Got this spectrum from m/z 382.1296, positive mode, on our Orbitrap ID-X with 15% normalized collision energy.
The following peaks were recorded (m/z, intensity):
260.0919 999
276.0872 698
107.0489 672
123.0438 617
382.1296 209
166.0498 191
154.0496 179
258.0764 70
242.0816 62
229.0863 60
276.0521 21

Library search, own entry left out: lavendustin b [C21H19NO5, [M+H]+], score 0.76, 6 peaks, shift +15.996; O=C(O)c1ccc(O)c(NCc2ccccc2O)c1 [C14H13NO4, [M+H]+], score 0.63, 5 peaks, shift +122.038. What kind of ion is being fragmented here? [M+H]+. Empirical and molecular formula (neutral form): C21H19NO6. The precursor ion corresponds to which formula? C21H20NO6+. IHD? 13. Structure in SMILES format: O=C(O)c1cc(N(Cc2ccccc2O)Cc2cc(O)ccc2O)ccc1O. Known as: Lavendustin A.
